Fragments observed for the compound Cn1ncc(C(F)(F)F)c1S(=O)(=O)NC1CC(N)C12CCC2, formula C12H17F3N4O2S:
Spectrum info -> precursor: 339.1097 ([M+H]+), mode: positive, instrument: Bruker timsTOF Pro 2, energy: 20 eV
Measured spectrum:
339.1101[42] | 322.0838[12] | 302.0784[5] | 299.0975[100] | 279.0917[7] | 242.0206[2] | 222.0144[9] | 215.1302[3] | 213.0441[3] | 199.0288[7] | 110.0969[8] | 109.0891[7] | 108.0814[7] | 93.0702[25] | 91.0545[5] | 81.0705[3]
Collision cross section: 169.1
